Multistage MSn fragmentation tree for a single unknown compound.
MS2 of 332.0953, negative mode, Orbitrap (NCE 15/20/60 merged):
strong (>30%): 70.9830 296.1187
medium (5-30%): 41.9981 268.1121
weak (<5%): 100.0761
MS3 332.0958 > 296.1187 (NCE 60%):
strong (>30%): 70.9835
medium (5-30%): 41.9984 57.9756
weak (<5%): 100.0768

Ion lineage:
C12H19ClN5O2S- -(ClH)-> C12H18N5O2S-
{"adduct": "[M+Cl]-", "formula": "C12H19N5O2S", "smiles": "CC(C)(C)C(=O)N1CCN(C(=O)Nc2cnns2)CC1", "name": "4-(2,2-dimethylpropanoyl)-N-(1,2,3-thiadiazol-5-yl)piperazine-1-carboxamide"}
